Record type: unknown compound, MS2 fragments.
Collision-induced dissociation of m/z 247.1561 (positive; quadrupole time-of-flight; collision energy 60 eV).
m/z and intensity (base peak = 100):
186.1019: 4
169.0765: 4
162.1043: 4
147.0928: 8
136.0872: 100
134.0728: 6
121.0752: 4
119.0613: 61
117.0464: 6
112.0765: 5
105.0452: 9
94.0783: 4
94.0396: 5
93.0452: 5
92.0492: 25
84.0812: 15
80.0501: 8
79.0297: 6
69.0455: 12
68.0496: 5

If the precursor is [M+H]+, then M = 247.1561 - 1.0073 = 246.1488 Da.
10 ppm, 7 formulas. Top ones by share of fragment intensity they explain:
C10H19FN4O2 -1.5 ppm, 22%
C13H18N4O +3.1 ppm, 99%
C11H23N2O2P -3.6 ppm, 22%
C12H23ClN2O -4.3 ppm, 20%
C8H18F4N4 +8.4 ppm, 3%
Best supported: C13H18N4O, mass error +3.1 ppm, RDBE 7.
Candidate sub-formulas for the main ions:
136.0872 C7H10N3+, loss of C6H9NO
119.0613 C7H7N2+, loss of C6H12N2O
105.0452 C6H5N2+, loss of C7H14N2O
92.0492 C6H6N+, loss of C7H13N3O
84.0812 C5H10N+, loss of C8H9N3O; tetrahydropyridinium (piperidine type)
80.0501 C5H6N+, loss of C8H13N3O
69.0455 C3H5N2+, loss of C10H14N2O
The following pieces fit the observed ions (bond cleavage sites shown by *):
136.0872 *Nc1ccnc(C2CC2)n1
119.0613 *c1ccnc(C2CC2)n1
The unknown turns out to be 5-[(2-cyclopropylpyrimidin-4-yl)amino]-6-methylpiperidin-2-one; its formula is C13H18N4O and its SMILES is CC1NC(=O)CCC1Nc1ccnc(C2CC2)n1.
